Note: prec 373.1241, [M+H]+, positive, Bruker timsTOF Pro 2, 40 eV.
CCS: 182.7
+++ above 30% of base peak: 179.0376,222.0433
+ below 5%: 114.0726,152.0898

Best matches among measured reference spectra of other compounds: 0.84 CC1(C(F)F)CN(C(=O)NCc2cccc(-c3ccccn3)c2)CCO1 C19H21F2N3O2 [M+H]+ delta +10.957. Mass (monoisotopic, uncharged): 372.1165. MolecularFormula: C16H19ClF2N4O2. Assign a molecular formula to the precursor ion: C16H20ClF2N4O2+. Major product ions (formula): 222.0433 C10H9ClN3O+. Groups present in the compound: alcohol; urea; benzene ring; piperidine; imidazole; aryl chloride. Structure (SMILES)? Cn1c(CNC(=O)N2CCC(F)(F)C(CO)C2)nc2cccc(Cl)c21.
